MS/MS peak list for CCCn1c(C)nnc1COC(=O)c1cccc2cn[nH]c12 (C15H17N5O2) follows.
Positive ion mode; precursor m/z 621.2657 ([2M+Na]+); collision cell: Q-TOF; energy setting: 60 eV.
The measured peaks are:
#mass,rel. int. [%],assignment
322.128,100,C15H17N5NaO2+
178.096,47,
167.022,46,C8H4N2NaO+
138.103,13,C7H12N3+
179.094,8,
97.076,5,
138.107,3,
197.105,2,
CCS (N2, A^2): 232.2
